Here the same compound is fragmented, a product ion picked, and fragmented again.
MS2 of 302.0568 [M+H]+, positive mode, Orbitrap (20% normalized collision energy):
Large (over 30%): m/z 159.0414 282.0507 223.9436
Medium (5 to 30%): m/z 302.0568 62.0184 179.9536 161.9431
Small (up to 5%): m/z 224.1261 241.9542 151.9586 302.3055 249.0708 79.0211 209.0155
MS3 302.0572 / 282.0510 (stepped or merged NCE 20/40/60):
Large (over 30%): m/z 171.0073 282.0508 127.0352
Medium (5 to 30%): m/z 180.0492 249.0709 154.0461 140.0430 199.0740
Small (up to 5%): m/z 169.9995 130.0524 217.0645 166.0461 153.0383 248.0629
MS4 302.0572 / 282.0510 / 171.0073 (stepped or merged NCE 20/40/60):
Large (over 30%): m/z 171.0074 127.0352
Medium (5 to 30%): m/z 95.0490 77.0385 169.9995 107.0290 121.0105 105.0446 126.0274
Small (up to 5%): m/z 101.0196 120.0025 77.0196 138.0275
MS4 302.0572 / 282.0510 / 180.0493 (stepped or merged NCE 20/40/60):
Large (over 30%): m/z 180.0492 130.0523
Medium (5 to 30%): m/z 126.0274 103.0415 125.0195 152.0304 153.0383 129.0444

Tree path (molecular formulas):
C12H11F3N3OS+, minus FH gives C12H10F2N3OS+, minus C4H5N3O gives C8H5F2S+
Formula: C12H10F3N3OS
Smiles: S(Cc1cccc(C(F)(F)F)c1)c1nc(=O)c(C)n[nH]1
